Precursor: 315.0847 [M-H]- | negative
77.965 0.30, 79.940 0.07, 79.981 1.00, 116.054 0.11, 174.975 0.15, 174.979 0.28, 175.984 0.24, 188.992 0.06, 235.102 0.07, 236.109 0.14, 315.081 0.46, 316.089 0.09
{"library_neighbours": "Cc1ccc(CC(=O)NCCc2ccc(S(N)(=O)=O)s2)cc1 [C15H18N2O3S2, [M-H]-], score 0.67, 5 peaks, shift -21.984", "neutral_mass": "316.0915", "candidate_formulas": "C13H20N2O3S2 (+1.4 ppm), C9H16F3N4O3P (+2.4 ppm), C16H16F4S (+3.5 ppm), C11H17N4O5P (-5.3 ppm); 63 CHNOPSFCl formulas within 10 ppm", "formula": "C13H20N2O3S2", "fragments": "236.109 C13H18NOS-, 235.102 C13H17NOS-, 175.984 C5H6NO2S2-, 79.981 H2NO2S-, 77.965 NO2S-", "smiles": "c1(C)sc(C(=O)N(CC(C)C)C2CC2)cc1S(N)(=O)=O", "instrument": "Bruker timsTOF Pro 2", "collision_energy": "40 eV", "ccs": "181.0"}
